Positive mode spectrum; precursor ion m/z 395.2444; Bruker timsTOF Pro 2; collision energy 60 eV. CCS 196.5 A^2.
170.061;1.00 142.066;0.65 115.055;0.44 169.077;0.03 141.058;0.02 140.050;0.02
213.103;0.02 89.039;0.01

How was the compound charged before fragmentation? [M+H]+
Candidate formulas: C23H30N4O2 (+0.6 ppm), C18H33F3N4S (-1.7 ppm), C15H34N6O4S (+2.3 ppm), C11H27F5N10 (+7.8 ppm), C21H40Cl2O2 (-8.7 ppm); 45 CHNOPSFCl formulas within 10 ppm
Formula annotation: C23H30N4O2
Annotated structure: Cc1ccc2cccc(C(=O)N3CCN(CC(=O)NC4CCCCC4)CC3)c2n1
